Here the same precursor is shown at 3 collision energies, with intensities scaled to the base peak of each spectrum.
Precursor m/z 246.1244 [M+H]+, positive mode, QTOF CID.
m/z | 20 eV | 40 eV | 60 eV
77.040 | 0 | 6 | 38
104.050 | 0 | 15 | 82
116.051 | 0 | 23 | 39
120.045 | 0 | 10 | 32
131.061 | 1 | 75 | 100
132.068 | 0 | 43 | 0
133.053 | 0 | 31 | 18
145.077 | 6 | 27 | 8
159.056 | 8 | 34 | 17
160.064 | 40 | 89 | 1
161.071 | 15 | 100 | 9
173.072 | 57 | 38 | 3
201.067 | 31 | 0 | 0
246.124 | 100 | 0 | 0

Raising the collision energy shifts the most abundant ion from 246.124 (C13H16N3O2+) to 131.061 (C8H7N2+).
FORMULA	C13H15N3O2
NAME	N-ethyl-2-[4-(1H-pyrazol-1-yl)phenoxy]acetamide
SMILES	N(CC)C(=O)COc1ccc(-n2cccn2)cc1
